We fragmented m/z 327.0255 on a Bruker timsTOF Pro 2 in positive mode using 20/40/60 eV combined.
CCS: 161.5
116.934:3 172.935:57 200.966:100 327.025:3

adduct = [M+H]+
formula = C12H12BrFN4O
smiles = CCn1cc(Br)c(C(=O)N(C)c2ncccc2F)n1
